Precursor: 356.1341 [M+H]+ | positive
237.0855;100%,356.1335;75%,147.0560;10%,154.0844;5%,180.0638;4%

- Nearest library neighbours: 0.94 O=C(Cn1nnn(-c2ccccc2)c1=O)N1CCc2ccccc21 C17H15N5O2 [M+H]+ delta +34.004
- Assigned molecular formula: C15H16F3N5O2
- Precursor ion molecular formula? C15H17F3N5O2+
- Elucidated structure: O=C(Cn1nnn(-c2ccccc2)c1=O)N1CCCC(C(F)(F)F)C1
- MS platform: Bruker timsTOF Pro 2
- Which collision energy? 20 eV
